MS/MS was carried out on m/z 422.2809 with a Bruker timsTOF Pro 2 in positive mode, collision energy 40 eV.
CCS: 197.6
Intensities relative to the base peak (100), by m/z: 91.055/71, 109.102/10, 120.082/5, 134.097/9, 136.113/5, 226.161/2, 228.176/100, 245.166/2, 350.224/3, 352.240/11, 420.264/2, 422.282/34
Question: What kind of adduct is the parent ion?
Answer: [M+H]+
Question: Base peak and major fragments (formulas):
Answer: 352.240 C22H30N3O+; 228.176 C16H22N+; 91.055 C7H7+
Question: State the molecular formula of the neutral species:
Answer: C26H35N3O2
Question: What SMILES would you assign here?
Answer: c1ccc(CN2CC3CCCCC(NCc4ccnc(OC5CCOC5)c4)C3C2)cc1
